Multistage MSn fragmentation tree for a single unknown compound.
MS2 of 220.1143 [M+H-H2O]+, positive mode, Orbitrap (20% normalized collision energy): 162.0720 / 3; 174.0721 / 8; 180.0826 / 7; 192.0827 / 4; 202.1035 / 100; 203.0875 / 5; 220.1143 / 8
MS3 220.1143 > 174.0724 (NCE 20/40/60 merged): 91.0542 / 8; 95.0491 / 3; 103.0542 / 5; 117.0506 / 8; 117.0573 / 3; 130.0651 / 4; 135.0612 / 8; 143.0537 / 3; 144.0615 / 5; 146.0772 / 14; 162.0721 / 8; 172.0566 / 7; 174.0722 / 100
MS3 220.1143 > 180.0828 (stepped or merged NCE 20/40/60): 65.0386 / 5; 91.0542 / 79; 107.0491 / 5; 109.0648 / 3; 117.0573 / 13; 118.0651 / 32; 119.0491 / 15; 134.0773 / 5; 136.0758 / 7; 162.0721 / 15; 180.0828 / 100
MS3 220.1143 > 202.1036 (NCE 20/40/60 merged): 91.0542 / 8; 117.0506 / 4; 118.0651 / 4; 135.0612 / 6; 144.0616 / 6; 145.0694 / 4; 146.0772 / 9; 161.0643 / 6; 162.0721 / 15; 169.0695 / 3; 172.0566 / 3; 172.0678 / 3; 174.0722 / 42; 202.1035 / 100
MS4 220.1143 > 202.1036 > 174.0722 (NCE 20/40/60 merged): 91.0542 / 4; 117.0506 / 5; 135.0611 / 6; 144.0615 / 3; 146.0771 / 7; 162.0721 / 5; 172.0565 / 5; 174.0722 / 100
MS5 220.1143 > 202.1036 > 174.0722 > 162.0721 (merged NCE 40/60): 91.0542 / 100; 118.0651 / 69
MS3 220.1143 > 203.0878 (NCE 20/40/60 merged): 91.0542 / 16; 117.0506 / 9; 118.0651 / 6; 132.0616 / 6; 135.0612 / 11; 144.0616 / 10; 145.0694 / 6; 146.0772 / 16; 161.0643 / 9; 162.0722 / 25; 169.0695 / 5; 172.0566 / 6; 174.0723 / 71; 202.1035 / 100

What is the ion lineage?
C11H15BNO3+ -(C2H6O)-> C9H9BNO2+
C11H15BNO3+ -(C3H4)-> C8H11BNO3+
C11H15BNO3+ -(H2O)-> C11H13BNO2+ -(C2H4)-> C9H9BNO2+ -(C)-> C8H9BNO2+
C11H15BNO3+ -(H3N)-> C11H12BO3+
Based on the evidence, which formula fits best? C11H16BNO4
Exam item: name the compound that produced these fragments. Epetraborole
Structure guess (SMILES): NCC1OB(O)c2c(OCCCO)cccc21
